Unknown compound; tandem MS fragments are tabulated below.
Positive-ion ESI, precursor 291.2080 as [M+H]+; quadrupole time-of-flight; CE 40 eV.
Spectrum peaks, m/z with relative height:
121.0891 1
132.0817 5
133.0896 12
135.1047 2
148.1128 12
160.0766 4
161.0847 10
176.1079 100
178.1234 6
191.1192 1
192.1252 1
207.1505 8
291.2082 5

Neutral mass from [M+H]+: 291.2080 - 1.0073 = 290.2007 Da.
At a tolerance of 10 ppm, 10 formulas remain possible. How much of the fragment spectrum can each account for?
C17H26N2O2 +4.5 ppm, 99%
C12H27ClN6 +7.4 ppm, 79%
C10H23FN8O +9.8 ppm, 86%
Of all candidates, C17H26N2O2 explains the product ions best (+4.5 ppm, RDBE 6).
Diagnostic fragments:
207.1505 C12H19N2O+, loss of C5H8O
178.1234 C11H16NO+, loss of C6H11NO
176.1079 C11H14NO+, loss of C6H13NO
161.0847 C10H11NO+, loss of C7H16NO
148.1128 C10H14N+, loss of C7H13NO2
133.0896 C9H11N+, loss of C8H16NO2
132.0817 C9H10N+, loss of C8H17NO2
Identified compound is 2-ethyl-N-{[1-(hydroxymethyl)cyclopropyl]methyl}-N-methyl-6-(propan-2-yl)pyridine-3-carboxamide; C17H26N2O2; CCc1nc(C(C)C)ccc1C(=O)N(C)CC1(CO)CC1
